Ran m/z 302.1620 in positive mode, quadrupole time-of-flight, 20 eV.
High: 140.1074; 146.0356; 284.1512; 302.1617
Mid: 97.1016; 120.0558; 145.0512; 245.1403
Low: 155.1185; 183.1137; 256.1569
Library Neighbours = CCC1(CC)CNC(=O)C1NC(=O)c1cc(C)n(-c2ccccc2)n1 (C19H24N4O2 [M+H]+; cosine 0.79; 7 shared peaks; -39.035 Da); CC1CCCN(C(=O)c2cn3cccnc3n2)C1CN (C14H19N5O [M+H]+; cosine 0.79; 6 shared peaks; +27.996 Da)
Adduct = [M+H]+
Formula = C15H19N5O2
Neutral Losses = H2O (water) to 284.1512
Smiles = CCC1(CC)CNC(=O)C1NC(=O)c1cnc2cccnn12
Name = N-(4,4-diethyl-2-oxopyrrolidin-3-yl)imidazo[1,2-b]pyridazine-3-carboxamide
